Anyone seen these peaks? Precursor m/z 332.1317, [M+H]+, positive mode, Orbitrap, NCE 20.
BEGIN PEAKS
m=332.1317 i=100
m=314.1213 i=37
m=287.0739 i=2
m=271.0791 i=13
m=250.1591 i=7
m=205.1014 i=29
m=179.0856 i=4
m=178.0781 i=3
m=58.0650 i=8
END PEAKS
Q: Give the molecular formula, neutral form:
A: C18H21NO3S
Q: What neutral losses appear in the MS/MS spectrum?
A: H2O (water) to 314.1213
Q: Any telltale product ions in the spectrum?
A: 58.0650 = dimethyliminium
Q: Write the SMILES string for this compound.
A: CN(C)CCC1c2ccccc2C(O)c2ccccc2S1(=O)=O
Q: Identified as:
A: 6-[2-(dimethylamino)ethyl]-6,11-dihydrodibenzo[b,e]thiepin-11-ol 5,5-dioxide
